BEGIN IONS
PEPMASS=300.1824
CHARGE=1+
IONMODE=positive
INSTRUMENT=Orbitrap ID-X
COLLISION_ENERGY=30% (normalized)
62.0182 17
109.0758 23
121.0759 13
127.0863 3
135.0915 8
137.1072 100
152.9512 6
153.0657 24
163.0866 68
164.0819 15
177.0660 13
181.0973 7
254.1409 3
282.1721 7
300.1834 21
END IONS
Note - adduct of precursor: [M+H]+
Candidate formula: C16H21N5O
Structural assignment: CCCc1nccnc1NC(=O)c1cc(C2CC2)nn1CC
